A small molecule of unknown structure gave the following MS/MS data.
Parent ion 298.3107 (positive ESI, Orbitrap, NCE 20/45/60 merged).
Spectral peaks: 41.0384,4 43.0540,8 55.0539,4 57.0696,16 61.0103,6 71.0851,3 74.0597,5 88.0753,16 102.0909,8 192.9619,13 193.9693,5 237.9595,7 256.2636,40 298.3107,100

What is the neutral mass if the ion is [M+H]+? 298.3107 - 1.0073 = 297.3034 Da.
No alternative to C19H39NO lies within 5 ppm; its error is +0.9 ppm and RDBE is 1.
Major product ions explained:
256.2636 C16H34NO+, loss of propene (C3H6)
102.0909 C5H12NO+, loss of C14H28
88.0753 C4H10NO+, loss of C15H30
74.0597 C3H8NO+, loss of C16H32
57.0696 C4H9+, loss of C15H31NO; butyl cation
55.0539 C4H7+, loss of C15H33NO
43.0540 C3H7+, loss of C16H33NO
Substructures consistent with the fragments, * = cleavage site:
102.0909 *CC(=O)NC(C)C
88.0753 *C(=O)NC(C)C
57.0696 *CCCC
55.0539 *CCCC
This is Palmitoylisopropylamide (C19H39NO): CCCCCCCCCCCCCCCC(=O)NC(C)C
